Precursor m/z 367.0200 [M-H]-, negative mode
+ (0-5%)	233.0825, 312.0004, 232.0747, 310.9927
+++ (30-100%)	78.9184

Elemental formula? C17H13BrN4O
What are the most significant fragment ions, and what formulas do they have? 78.9184 Br-
Pathway/superclass/class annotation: Alkaloids / Anthranilic acid alkaloids
Write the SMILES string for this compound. C=CC(=O)Nc1ccc2ncnc(Nc3cccc(Br)c3)c2c1
It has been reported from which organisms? Homo sapiens
MS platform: Orbitrap ID-X
Which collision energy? NCE 60%
